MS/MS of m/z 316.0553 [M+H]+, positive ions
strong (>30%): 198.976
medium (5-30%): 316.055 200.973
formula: C13H18BrNO3
fragments: 198.976 C8H8BrO+
name: (3R,5S)-1-[(2-bromo-4-methoxyphenyl)methyl]-5-(hydroxymethyl)pyrrolidin-3-ol
smiles: N1(Cc2ccc(OC)cc2Br)CC(O)CC1CO
instrument: Bruker timsTOF Pro 2
collision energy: 20 eV
ccs: 159.8
